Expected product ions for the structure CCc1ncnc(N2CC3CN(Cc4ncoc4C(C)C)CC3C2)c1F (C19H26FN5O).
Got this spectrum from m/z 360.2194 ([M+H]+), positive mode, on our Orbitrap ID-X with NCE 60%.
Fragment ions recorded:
+++ > 30 %: 54.0336,82.0284,96.0440,96.0804,124.0753. ++ 5–30 %: 43.0177,44.0493,69.0695,79.0538,81.0569,97.0644,100.0389,127.0662,194.1084,237.1506. + ≤ 5 %: 68.0491.
